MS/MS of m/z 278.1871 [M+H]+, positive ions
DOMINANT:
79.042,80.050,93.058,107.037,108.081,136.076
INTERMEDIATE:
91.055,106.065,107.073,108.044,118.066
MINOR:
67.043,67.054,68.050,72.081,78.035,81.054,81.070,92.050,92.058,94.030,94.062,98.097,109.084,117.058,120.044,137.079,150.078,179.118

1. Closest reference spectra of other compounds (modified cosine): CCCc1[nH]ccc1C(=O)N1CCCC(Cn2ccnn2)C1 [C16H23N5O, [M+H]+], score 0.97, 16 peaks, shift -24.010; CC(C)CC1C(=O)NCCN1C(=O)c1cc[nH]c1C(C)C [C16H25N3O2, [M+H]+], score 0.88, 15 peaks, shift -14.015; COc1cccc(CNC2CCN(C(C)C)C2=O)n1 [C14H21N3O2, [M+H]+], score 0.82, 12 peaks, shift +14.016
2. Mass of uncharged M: 277.1790
3. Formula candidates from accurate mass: C15H23N3O2 (+2.9 ppm), C13H28NO3P (-3.1 ppm), C14H28ClNO2 (-3.7 ppm); 8 CHNOPSFCl formulas within 10 ppm
4. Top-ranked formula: C15H23N3O2
5. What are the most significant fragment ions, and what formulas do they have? 136.076 C8H10NO+, 108.081 C7H10N+, 107.037 C6H5NO+, 106.065 C7H8N+, 93.058 C6H7N+, 91.055 C7H7+, 80.050 C5H6N+, 79.042 C5H5N+
6. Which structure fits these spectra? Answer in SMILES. C1CN(C(=O)c2cc[nH]c2CCC)C(C(C)C)C(=O)N1
7. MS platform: Bruker timsTOF Pro 2
8. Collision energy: 60 eV
9. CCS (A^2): 164.3
